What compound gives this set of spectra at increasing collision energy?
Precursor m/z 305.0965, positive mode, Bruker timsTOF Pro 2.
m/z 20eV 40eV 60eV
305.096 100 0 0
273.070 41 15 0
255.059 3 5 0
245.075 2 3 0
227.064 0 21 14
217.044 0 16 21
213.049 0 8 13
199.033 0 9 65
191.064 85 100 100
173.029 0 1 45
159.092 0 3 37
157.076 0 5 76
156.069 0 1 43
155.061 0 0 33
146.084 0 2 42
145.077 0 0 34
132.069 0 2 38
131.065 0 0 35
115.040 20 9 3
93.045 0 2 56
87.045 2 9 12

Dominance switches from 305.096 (C15H17N2O3S+) to 191.064 (C10H11N2S+) across the collision energy range.
- Precursor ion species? [M+H]+
- What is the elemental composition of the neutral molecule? C15H16N2O3S
- Structure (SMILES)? s1cc(-c2ncccc2NC(=O)CCC(=O)OC)cc1C
- Common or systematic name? methyl 3-{[2-(5-methylthiophen-3-yl)pyridin-3-yl]carbamoyl}propanoate
